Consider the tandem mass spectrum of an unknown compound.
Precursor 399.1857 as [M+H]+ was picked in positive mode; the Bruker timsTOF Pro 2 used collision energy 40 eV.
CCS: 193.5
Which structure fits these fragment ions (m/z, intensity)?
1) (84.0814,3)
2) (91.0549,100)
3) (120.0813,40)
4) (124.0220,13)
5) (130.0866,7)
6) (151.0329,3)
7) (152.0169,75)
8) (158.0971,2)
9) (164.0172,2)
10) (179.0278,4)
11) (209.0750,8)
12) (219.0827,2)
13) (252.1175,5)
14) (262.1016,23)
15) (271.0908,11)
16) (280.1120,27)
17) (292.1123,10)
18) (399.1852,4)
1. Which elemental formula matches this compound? C21H26N4O2S
2. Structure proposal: CC1C(=O)NCCCN1C(=O)C1CN(Cc2ccccc2)CC1c1nccs1
3. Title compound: rac-4-[(3R,4R)-1-benzyl-4-(1,3-thiazol-2-yl)pyrrolidine-3-carbonyl]-3-methyl-1,4-diazepan-2-one
